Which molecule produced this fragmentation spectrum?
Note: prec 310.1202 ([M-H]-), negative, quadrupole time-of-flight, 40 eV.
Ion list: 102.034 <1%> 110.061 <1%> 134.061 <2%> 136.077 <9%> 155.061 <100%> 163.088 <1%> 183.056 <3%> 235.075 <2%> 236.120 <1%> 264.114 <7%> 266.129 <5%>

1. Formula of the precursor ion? C17H16N3O3-
2. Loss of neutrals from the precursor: CO2 (carbon dioxide) to 266.129; CH2O2 (formic acid (or H2O + CO)) to 264.114
3. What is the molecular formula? C17H17N3O3
4. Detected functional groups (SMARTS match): carboxylic acid, amide, benzene ring, piperidine, pyrimidine
5. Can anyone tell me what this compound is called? (2R)-1-(2-phenylpyrimidine-5-carbonyl)piperidine-2-carboxylic acid
6. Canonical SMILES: c1ccccc1-c1ncc(C(=O)N2CCCCC2C(=O)O)cn1
